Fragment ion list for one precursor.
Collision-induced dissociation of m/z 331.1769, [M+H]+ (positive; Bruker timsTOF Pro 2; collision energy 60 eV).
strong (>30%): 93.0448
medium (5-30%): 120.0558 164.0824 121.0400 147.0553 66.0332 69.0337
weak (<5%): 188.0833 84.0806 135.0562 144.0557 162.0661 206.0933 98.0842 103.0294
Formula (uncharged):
C17H22N4O3
SMILES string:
CC(=O)Nc1cccc(C(=O)N2CCN(C(=O)C3CC3)C(C)C2)n1
